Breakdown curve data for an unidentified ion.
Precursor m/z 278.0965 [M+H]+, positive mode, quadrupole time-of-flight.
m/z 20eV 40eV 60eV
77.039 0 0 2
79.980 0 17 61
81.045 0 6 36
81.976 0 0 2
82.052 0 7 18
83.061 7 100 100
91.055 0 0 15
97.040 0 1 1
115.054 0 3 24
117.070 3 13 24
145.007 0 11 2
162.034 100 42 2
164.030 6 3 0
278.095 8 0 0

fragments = 145.007 C4H5N2O2S+; 117.070 C9H9+; 115.054 C9H7+; 91.055 C7H7+; 83.061 C4H7N2+; 82.052 C4H6N2+; 81.045 C4H5N2+; 79.980 H2NO2S+
formula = C13H15N3O2S
smiles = Cn1cc(S(=O)(=O)NC2CCc3ccccc32)cn1
name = N-(2,3-dihydro-1H-inden-1-yl)-1-methyl-1H-pyrazole-4-sulfonamide
